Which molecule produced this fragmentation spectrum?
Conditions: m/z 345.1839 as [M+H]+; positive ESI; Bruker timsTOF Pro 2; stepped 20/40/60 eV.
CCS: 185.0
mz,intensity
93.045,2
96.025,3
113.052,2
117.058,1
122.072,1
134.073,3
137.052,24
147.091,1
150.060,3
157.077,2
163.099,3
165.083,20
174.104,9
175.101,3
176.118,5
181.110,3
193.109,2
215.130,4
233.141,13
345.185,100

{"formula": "C17H21FN6O", "smiles": "CNC(=O)c1nc(C)c(C)c(N2CCC(Nc3ncccc3F)C2)n1"}
